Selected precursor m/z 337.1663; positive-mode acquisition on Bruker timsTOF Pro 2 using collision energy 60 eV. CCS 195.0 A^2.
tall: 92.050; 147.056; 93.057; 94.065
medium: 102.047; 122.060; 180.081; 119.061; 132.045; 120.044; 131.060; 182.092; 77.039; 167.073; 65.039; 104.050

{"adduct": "[M+H]+", "formula": "C19H20N4O2", "smiles": "CCCc1nc(C(NC(=O)c2ccc(C)nc2)c2ccccc2)no1", "name": "6-methyl-N-[phenyl(5-propyl-1,2,4-oxadiazol-3-yl)methyl]pyridine-3-carboxamide"}
